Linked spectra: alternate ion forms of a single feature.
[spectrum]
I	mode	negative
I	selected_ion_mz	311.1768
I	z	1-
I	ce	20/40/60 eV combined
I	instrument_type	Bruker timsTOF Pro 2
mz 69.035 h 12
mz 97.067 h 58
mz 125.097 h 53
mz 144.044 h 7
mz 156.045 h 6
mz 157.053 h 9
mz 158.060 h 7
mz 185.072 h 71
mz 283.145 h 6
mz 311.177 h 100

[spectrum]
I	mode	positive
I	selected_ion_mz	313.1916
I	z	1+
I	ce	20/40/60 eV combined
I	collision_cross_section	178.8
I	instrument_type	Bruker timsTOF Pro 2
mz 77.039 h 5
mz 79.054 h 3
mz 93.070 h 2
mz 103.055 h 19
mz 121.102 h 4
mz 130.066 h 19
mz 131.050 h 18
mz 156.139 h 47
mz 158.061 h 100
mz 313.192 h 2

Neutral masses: 312.1841 from 311.1768 as [M-H]-; 312.1843 from 313.1916 as [M+H]+.
Formula:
C19H24N2O2
What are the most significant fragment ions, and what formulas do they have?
from the [M-H]- precursor, 185.072 C11H9N2O-, 157.053 C10H7NO-, 125.097 C8H13O-, 97.067 C6H9O-, 69.035 C4H5O-
Elucidated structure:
O=c1[nH]cc(CNCC2(C3(O)CCC3)CCC2)c2ccccc12
